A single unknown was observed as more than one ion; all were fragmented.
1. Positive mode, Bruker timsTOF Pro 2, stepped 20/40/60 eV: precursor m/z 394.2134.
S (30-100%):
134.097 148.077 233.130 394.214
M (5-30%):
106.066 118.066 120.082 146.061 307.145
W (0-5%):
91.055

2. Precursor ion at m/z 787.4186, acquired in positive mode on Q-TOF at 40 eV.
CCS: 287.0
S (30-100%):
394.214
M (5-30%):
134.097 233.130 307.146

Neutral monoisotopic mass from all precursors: 393.2061 from 394.2134 as [M+H]+, 393.2057 from 787.4186 as [2M+H]+.
{"formula": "C23H27N3O3", "fragments": "from the [M+H]+ precursor, 233.130 C13H17N2O2+; 148.077 C9H10NO+; 146.061 C9H8NO+; 134.097 C9H12N+; 120.082 C8H10N+", "smiles": "Cc1c(NCC(=O)N2c3ccccc3CC2C)cccc1C(=O)N1CCOCC1"}
